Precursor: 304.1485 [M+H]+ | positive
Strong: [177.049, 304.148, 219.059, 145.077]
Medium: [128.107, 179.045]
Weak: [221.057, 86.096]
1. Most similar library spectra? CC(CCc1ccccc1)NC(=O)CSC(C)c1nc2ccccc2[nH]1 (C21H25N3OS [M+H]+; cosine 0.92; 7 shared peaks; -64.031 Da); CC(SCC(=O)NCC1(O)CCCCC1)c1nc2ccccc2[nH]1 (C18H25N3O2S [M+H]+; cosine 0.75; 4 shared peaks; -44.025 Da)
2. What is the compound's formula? C16H21N3OS
3. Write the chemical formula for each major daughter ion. 219.059 C11H11N2OS+; 177.049 C9H9N2S+; 145.077 C9H9N2+; 128.107 C7H14NO+; 86.096 C5H12N+
4. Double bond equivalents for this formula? 8
5. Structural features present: amide, thioether, benzene ring, imidazole
6. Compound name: 2-{[1-(1H-1,3-benzodiazol-2-yl)ethyl]sulfanyl}-N-cyclopentylacetamide
7. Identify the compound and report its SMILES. CC(SCC(=O)NC1CCCC1)c1nc2ccccc2[nH]1
8. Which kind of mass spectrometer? Bruker timsTOF Pro 2
9. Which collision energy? 20 eV
10. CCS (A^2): 176.3
